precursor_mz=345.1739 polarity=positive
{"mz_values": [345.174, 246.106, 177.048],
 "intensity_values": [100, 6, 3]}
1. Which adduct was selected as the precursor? [M+H]+
2. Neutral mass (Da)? 344.1671
3. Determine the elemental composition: C18H24N4OS
4. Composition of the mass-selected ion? C18H25N4OS+
5. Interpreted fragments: 246.106 C13H16N3S+, 177.048 C9H9N2S+
6. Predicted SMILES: CC(C)N1CCC(N2CCN(c3nc4ccccc4s3)CC2)C1=O
7. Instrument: Orbitrap ID-X
8. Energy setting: 20% (normalized)
